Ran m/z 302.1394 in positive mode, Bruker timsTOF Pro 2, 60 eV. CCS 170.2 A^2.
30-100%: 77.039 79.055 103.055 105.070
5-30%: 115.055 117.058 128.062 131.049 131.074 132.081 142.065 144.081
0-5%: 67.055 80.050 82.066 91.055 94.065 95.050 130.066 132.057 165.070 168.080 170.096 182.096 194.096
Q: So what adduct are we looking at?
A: [M+H]+
Q: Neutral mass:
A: 301.1314
Q: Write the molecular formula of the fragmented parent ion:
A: C17H20NO4+
Q: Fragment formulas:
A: 105.070 C8H9+, 103.055 C8H7+, 77.039 C6H5+
Q: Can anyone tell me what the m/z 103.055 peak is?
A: C8H7+
Q: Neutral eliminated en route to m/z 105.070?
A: C9H11NO4
Q: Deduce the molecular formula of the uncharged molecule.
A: C17H19NO4
Q: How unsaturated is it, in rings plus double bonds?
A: 9
Q: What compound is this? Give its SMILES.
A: C(=O)(O)C12CCOCC1CN(C(=O)C1Cc3ccccc31)C2
